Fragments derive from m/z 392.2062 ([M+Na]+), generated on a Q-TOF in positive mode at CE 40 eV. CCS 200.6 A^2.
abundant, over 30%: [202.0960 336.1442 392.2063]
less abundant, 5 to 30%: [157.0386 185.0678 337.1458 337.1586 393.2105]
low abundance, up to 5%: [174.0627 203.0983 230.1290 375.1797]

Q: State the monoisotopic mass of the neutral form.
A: 369.2165
Q: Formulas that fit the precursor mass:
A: C20H27N5O2 (+1.4 ppm), C12H31N7O4S (+3.1 ppm), C19H31NO6 (+5.0 ppm); 34 CHNOPSFCl formulas within 10 ppm
Q: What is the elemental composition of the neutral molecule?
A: C20H27N5O2
Q: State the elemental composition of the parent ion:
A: C20H27N5NaO2+
Q: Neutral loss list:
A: C4H8 (butene) to 336.1442
Q: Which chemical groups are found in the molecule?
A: amide; urea; benzene ring; pyrazole
Q: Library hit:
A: 1-tert-butyl-N-{1-[4-(carbamoylamino)phenyl]ethyl}-3-cyclopropyl-1H-pyrazole-5-carboxamide
Q: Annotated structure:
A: CC(NC(=O)c1cc(C2CC2)nn1C(C)(C)C)c1ccc(NC(N)=O)cc1
